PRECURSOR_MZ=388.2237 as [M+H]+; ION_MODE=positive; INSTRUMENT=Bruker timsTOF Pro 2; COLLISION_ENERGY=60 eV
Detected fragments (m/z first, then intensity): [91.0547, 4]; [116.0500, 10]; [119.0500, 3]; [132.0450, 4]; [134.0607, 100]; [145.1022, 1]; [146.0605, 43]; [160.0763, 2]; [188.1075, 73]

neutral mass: 387.2158
precursor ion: C21H30N3O4+
fragments: 188.1075 C12H14NO+, 146.0605 C9H8NO+, 134.0607 C8H8NO+, 116.0500 C8H6N+, 91.0547 C7H7+
diagnostic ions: 91.0547 = benzyl/tropylium
formula: C21H29N3O4
rdbe: 9
groups: amide, lactam, methoxy, benzene ring, pyrrolidine
smiles: CNC(=O)C1(COC)CCCN1C(=O)C(C(C)C)N1Cc2ccccc2C1=O
